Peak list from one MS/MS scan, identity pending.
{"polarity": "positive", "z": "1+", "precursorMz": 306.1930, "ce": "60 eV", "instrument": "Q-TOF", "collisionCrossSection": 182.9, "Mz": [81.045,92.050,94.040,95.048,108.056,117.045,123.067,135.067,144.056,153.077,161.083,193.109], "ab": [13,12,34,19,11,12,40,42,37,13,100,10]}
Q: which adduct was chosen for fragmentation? [M+H]+
Empirical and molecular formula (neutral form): C15H23N5O2
What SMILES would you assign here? COC1CN(c2ccnc(N)n2)CC1NC(=O)C1CC(C)C1
